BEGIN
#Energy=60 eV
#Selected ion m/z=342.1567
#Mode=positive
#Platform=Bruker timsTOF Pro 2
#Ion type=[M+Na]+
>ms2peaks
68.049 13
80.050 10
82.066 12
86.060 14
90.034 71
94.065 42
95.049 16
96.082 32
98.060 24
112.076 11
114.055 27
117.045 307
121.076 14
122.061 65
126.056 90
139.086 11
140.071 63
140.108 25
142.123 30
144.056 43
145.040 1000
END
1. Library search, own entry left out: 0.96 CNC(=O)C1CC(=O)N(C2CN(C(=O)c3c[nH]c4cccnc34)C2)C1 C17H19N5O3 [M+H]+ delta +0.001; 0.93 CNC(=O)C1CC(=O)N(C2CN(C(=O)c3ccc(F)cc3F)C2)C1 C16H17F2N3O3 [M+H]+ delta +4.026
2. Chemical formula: C20H21N3O
3. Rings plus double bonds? 12
4. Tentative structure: C1(C#N)(c2ccccc2)CC(NC2CCOC2c2cccnc2)C1
